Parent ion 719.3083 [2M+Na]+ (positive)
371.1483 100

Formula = C20H20N4O2
Fragments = 371.1483 C20H20N4NaO2+
Instrument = Bruker timsTOF Pro 2
Collision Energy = stepped 20/40/60 eV
Ccs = 266.6
